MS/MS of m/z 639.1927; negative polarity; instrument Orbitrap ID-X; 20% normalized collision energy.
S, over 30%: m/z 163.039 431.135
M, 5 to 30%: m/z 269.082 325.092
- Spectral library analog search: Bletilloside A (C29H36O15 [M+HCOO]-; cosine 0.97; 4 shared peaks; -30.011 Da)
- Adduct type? [M+HCOO]-
- Anyone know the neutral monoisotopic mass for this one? 594.1949
- Best-fit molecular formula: C28H34O14
- Fragment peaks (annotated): 431.135 C22H23O9-; 325.092 C15H17O8-; 269.082 C16H13O4-; 163.039 C9H7O3-
- Compound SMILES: O=C(C=Cc1ccc(OC2OC(CO)C(O)C(O)C2O)cc1)OCc1ccc(OC2OC(CO)C(O)C(O)C2O)cc1
- Which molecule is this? Shancigusin I
